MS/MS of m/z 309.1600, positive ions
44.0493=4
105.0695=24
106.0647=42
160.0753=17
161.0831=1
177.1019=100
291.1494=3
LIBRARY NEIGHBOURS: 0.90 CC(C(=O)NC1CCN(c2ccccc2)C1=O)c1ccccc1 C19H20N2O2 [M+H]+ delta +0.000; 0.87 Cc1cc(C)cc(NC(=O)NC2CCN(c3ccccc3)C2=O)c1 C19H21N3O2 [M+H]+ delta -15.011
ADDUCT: [M+H]+
NEUTRAL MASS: 308.1525
FORMULA: C19H20N2O2
FRAGMENTS: 177.1019 C10H13N2O+; 160.0753 C10H10NO+; 106.0647 C7H8N+; 105.0695 C8H9+; 44.0493 C2H6N+
SMILES: Cc1ccccc1CC(=O)NC1CCN(c2ccccc2)C1=O
NAME: 2-(2-methylphenyl)-N-(2-oxo-1-phenylpyrrolidin-3-yl)acetamide
INSTRUMENT: Orbitrap ID-X
COLLISION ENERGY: NCE 30%
